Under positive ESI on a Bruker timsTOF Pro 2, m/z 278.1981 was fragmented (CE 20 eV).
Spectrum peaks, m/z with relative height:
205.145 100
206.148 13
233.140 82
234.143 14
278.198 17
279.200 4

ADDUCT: [M+H]+
NEUTRAL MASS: 277.1903
PRECURSOR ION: C14H24N5O+
FRAGMENTS: 233.140 C12H17N4O+; 205.145 C11H17N4+
NEUTRAL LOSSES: C2H7N (dimethylamine or ethylamine) to 233.140
FORMULA: C14H23N5O
RDBE: 6
GROUPS: amide; pyrrolidine; pyrimidine
NAME: 1-[4-(dimethylamino)-6-methylpyrimidin-2-yl]-N,N-dimethylpyrrolidine-2-carboxamide
SMILES: Cc1cc(N(C)C)nc(N2CCCC2C(=O)N(C)C)n1
